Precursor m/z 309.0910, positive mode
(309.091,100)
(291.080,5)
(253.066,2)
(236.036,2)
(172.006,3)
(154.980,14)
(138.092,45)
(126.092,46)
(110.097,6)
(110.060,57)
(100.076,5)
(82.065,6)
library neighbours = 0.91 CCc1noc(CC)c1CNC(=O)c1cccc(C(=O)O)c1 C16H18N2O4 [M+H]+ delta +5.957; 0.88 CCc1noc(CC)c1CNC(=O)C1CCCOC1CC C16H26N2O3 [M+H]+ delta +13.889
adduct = [M+H]+
candidate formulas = C14H16N2O4S (+2.1 ppm), C15H17O5P (+7.7 ppm), C14H13FN2O5 (+9.3 ppm); 62 CHNOPSFCl formulas within 10 ppm
formula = C14H16N2O4S
fragments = 291.080 C14H15N2O3S+; 172.006 C6H6NO3S+; 154.980 C6H3O3S+; 138.092 C8H12NO+; 126.092 C7H12NO+; 110.097 C7H12N+; 110.060 C6H8NO+; 82.065 C5H8N+
name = 5-{[(3,5-diethyl-1,2-oxazol-4-yl)methyl]carbamoyl}thiophene-2-carboxylic acid
smiles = CCc1noc(CC)c1CNC(=O)c1ccc(C(=O)O)s1
instrument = Bruker timsTOF Pro 2
collision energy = 20 eV
ccs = 174.9
